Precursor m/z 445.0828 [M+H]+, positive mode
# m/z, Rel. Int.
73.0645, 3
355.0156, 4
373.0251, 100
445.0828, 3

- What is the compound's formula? C21H18Cl2N4O3
- Predicted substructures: ester, methoxy, benzene ring, aryl chloride
- Structure, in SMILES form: COCC(C)OC(=O)c1c(N)n(-c2cc(Cl)cc(Cl)c2)c2nc3ccccc3nc12
- Molecule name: 2-methoxy-1-methylethyl 2-amino-1-(3,5-dichlorophenyl)-1H-pyrrolo[2,3-b]quinoxaline-3-carboxylate
- MS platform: Orbitrap ID-X
- Which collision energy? 30% (normalized)
